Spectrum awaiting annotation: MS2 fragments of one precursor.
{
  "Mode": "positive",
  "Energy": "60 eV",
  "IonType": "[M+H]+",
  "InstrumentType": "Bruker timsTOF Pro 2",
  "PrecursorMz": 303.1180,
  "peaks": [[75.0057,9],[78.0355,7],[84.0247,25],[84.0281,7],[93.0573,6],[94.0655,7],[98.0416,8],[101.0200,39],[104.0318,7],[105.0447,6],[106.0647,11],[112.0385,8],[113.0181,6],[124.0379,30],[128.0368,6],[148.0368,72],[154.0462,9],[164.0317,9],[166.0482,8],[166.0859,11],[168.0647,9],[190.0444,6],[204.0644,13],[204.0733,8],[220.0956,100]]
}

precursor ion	C11H14F3N6O+
formula	C11H13F3N6O
rdbe	7
groups	aniline nitrogen, morpholine, trifluoromethyl
smiles	C(F)(F)(F)C1CN(c2ccc3nnnn3n2)CC(C)(C)O1
